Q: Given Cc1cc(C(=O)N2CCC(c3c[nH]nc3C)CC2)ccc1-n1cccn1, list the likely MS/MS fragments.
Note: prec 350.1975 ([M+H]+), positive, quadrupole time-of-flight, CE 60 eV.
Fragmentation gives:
pico 77.039 intens. 85 <C6H5+>
pico 79.029 intens. 35 <C4H3N2+>
pico 89.039 intens. 382 <C7H5+>
pico 95.061 intens. 243 <C5H7N2+>
pico 103.055 intens. 236 <C8H7+>
pico 104.050 intens. 98 <C7H6N+>
pico 107.060 intens. 39 <C6H7N2+>
pico 116.050 intens. 56 <C8H6N+>
pico 117.058 intens. 96 <C8H7N+>
pico 118.053 intens. 55 <C7H6N2+>
pico 121.077 intens. 53 <C7H9N2+>
pico 127.054 intens. 58
pico 128.058 intens. 160
pico 130.066 intens. 999 <C9H8N+>
pico 142.053 intens. 235 <C9H6N2+>
pico 155.061 intens. 113 <C10H7N2+>
pico 156.068 intens. 281 <C10H8N2+>
pico 157.076 intens. 535 <C10H9N2+>
pico 185.071 intens. 641 <C11H9N2O+>
CCS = 195.1
